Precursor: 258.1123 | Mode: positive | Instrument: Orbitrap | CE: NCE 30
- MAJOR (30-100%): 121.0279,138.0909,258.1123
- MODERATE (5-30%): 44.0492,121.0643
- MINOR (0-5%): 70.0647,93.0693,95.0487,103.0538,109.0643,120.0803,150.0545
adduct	[M+H]+
neutral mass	257.1052
precursor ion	C15H16NO3+
fragments	150.0545 C8H8NO2+, 138.0909 C8H12NO+, 121.0643 C8H9O+, 121.0279 C7H5O2+, 95.0487 C6H7O+, 44.0492 C2H6N+
formula	C15H15NO3
smiles	O=C(c1ccccc1O)N1CCC(c2ccco2)C1
